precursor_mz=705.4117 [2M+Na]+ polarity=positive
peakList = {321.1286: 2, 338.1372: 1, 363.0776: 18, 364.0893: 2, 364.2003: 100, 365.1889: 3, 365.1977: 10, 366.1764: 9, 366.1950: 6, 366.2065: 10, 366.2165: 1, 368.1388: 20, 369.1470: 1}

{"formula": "C20H27N3O2", "precursor_ion": "C40H54N6NaO4+", "fragments": "364.2003 C20H27N3NaO2+", "instrument": "Bruker timsTOF Pro 2", "collision_energy": "40 eV", "ccs": "260.9"}
